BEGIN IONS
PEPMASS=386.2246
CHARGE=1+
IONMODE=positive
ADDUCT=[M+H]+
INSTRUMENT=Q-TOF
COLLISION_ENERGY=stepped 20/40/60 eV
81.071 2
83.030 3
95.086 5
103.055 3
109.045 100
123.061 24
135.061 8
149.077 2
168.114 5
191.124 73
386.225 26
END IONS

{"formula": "C22H28FN3O2", "fragments": "191.124 C13H16F+; 123.061 C8H8F+; 109.045 C7H6F+", "diagnostic_ions": "109.045 = fluorobenzyl", "groups": "amide; benzene ring; morpholine; pyrazole; aryl fluoride", "smiles": "O=C(N1CCOC(Cn2cccn2)C1)C1(Cc2cccc(F)c2)CCCCC1"}
